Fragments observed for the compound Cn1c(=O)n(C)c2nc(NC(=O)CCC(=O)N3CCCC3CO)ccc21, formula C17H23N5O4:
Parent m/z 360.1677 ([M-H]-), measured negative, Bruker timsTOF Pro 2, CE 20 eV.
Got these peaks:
        MZ  Rel. Int.
=====================
   177.076        203
   233.106         77
   259.084        999
   261.103         21
   360.167        137
